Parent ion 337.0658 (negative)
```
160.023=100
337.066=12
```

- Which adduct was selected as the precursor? [M-H]-
- Molecular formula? C18H14N2O3S
- Substructure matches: amide, benzene ring, thiazole
- SMILES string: O=C(Nc1ccc2c(c1)OCCO2)c1cnc(-c2ccccc2)s1
- Structure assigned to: N-(2,3-dihydro-1,4-benzodioxin-6-yl)-2-phenyl-1,3-thiazole-5-carboxamide
- MS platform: Bruker timsTOF Pro 2
- Collision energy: 20 eV
- CCS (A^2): 185.5
